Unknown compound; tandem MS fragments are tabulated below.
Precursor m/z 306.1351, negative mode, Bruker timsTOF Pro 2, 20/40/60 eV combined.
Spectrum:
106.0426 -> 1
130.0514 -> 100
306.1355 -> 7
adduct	[M-H]-
formula	C16H21NO5
groups	carboxylic acid; amide; benzene ring; morpholine
smiles	CC(C)Oc1ccccc1CC(=O)N1CCOC(C(=O)O)C1
name	4-{2-[2-(propan-2-yloxy)phenyl]acetyl}morpholine-2-carboxylic acid
